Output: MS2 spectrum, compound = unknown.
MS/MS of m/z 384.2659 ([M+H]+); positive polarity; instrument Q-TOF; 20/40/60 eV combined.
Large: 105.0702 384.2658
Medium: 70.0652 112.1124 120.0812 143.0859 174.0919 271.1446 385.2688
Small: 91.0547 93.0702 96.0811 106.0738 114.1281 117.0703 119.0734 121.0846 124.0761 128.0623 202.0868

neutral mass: 383.2573
precursor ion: C23H34N3O2+
fragments: 120.0812 C8H10N+, 105.0702 C8H9+, 70.0652 C4H8N+
diagnostic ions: 91.0547 = benzyl/tropylium, 70.0652 = pyrrolinium (proline/pyrrolidine immonium)
formula: C23H33N3O2
rdbe: 9
groups: amide, lactam, tertiary amine, benzene ring, piperidine
smiles: C1C(C(=O)NCc2ccc(CN3CC(C)CC(C)C3)cc2)CC(=O)N1C1CC1
